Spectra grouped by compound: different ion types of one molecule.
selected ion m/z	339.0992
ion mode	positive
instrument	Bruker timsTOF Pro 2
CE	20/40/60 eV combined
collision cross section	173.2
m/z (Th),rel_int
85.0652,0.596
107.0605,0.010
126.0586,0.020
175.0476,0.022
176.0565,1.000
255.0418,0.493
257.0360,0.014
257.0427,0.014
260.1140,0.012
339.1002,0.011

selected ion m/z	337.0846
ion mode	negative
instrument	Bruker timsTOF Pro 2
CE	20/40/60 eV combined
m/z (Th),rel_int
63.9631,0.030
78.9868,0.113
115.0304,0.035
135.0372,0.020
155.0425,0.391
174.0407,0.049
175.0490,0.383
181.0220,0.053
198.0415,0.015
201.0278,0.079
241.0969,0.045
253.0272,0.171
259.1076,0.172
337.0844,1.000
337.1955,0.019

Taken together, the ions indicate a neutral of 338.0919 from 339.0992 as [M+H]+, 338.0919 from 337.0846 as [M-H]-.
Neutral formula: C13H17F3N2O3S
Q: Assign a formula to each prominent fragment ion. from the [M+H]+ precursor, 255.0418 C8H10F3N2O2S+, 85.0652 C5H9O+
Connectivity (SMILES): CC(C)CC(=O)Nc1cc(C(F)(F)F)ccc1NS(C)(=O)=O
Common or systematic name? N-[2-methanesulfonamido-5-(trifluoromethyl)phenyl]-3-methylbutanamide
